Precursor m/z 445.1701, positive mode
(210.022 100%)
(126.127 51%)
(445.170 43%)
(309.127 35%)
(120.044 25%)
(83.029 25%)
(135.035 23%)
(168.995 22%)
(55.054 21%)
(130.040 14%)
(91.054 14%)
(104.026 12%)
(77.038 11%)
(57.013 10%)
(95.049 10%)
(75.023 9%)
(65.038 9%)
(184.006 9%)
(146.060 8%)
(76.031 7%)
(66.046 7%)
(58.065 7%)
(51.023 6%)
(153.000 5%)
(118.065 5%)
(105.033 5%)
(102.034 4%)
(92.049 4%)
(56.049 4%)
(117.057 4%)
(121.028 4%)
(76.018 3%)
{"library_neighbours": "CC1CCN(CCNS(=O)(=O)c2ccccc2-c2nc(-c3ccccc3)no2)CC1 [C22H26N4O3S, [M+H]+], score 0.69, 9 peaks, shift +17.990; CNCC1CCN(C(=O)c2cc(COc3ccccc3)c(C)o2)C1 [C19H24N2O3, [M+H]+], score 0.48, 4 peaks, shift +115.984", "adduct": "[M+H]+", "candidate_formulas": "C22H25FN4O3S (-0.7 ppm), C22H31ClFO4P (-1.0 ppm), C25H30ClO3P (+1.6 ppm); 111 CHNOPSFCl formulas within 5 ppm", "formula": "C22H25FN4O3S", "fragments": "135.035 C7H4FN2+, 126.127 C8H16N+, 91.054 C7H7+, 77.038 C6H5+, 55.054 C4H7+", "smiles": "CC1CCCCN1CCNS(=O)(=O)c1ccccc1-c1nc(-c2ccc(F)cc2)no1", "name": "2-[3-(4-FLUOROPHENYL)-1,2,4-OXADIAZOL-5-YL]-N-[2-(2-METHYLPIPERIDIN-1-YL)ETHYL]BENZENE-1-SULFONAMIDE", "instrument": "Orbitrap ID-X, MSn scans merged into one pseudo-MS2", "collision_energy": "stepped or merged NCE 20/40/45/60"}
